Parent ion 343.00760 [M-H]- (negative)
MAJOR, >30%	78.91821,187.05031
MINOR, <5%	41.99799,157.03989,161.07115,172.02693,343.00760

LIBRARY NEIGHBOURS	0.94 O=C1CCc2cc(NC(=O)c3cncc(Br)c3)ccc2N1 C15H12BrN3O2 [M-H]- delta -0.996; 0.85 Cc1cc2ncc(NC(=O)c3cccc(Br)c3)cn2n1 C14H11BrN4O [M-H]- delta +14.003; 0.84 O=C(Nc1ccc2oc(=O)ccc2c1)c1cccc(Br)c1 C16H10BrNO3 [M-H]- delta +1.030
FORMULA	C16H13BrN2O2
PRECURSOR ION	C16H12BrN2O2-
FRAGMENTS	187.05031 C10H7N2O2-; 78.91821 Br-
GROUPS	amide, lactam, benzene ring, aryl bromide
SMILES	CN1C(=O)Cc2cc(NC(=O)c3cccc(Br)c3)ccc21
NAME	3-bromo-N-(1-methyl-2-oxo-2,3-dihydro-1H-indol-5-yl)benzamide
INSTRUMENT	Orbitrap ID-X
COLLISION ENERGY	NCE 45%
